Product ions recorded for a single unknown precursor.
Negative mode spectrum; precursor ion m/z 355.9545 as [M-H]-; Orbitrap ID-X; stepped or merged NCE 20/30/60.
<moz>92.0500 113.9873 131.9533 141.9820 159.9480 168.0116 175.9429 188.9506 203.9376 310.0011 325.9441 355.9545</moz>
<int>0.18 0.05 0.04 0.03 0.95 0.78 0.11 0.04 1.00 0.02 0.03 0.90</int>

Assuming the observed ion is [M-H]-, M is 355.9545 + 1.0073 = 356.9618 Da.
Only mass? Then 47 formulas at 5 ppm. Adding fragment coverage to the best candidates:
C8H10Cl2N5O3PS -0.4 ppm, 98%
C9H9Cl2F4NO3S +0.4 ppm, 98%
C13H9ClNO5PS -2.7 ppm, 99%
C14H9Cl2NO4S -3.2 ppm, 99%
Tied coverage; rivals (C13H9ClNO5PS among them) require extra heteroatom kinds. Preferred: C14H9Cl2NO4S, -3.2 ppm, RDBE 10.
Identify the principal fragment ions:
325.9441 C13H6Cl2NO3S-, loss of formaldehyde (CH2O)
188.9506 C7H3Cl2O2-, loss of C7H5NO2S
168.0116 C7H6NO2S-, loss of C7H2Cl2O2
92.0500 C6H6N-, loss of C8H2Cl2O4S
Result: Dotinurad | C14H9Cl2NO4S | c1(C(=O)N2CS(=O)(=O)c3ccccc32)cc(Cl)c(O)c(Cl)c1
